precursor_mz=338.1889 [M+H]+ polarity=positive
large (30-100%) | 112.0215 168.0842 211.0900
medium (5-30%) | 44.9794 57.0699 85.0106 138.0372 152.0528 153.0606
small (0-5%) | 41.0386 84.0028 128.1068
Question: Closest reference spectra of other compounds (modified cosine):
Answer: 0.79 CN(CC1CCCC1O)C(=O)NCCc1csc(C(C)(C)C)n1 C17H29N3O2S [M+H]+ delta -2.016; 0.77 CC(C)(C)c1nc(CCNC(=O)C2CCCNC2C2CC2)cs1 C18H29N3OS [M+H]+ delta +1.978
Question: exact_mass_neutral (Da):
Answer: 337.1824
Question: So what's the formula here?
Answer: C17H27N3O2S
Question: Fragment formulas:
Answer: 211.0900 C10H15N2OS+, 168.0842 C9H14NS+, 112.0215 C5H6NS+
Question: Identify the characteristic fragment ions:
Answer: 57.0699 = butyl cation
Question: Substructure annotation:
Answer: urea, piperidine, thiazole
Question: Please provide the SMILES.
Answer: CC(C)(C)c1nc(CCNC(=O)N2CCC3(CCO3)CC2)cs1
Question: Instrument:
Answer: Orbitrap ID-X, MSn scans merged into one pseudo-MS2
Question: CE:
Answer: merged NCE 20/30/40/60
